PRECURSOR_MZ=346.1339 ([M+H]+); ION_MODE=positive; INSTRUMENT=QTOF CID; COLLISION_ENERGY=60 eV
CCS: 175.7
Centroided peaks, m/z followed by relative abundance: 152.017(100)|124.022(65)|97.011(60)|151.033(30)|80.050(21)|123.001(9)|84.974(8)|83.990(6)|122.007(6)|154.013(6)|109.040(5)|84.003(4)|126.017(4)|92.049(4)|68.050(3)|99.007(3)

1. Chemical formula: C16H19N5O2S
2. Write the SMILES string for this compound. COc1ccnc(N2CCN(C(=O)c3csc(C4CC4)n3)CC2)n1
